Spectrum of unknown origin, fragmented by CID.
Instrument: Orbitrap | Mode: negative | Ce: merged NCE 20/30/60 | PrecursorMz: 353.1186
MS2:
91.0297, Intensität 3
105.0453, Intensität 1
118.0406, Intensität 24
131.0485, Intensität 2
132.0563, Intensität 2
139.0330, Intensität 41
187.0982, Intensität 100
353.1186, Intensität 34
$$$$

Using [M-H]-, the arithmetic 353.1186 + 1.0073 gives 354.1259 Da for M.
Of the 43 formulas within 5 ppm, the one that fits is C17H18N6OS (-1.1 ppm, RDBE 12).
Assign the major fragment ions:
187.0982 C10H11N4-, loss of C7H6N2OS
139.0330 C6H7N2S-, loss of C11H10N4O
118.0406 C6H4N3-, loss of C11H13N3OS
Substructure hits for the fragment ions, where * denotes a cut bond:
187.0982 *N1CCN(c2ccc(C#N)cn2)CC1
139.0330 *Nc1nc(C2CC2)cs1
118.0406 *N(*)c1ccc(C#N)cn1
Conclusion: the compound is C1CC1c1csc(NC(=O)N2CCN(c3ccc(C#N)cn3)CC2)n1, formula C17H18N6OS.
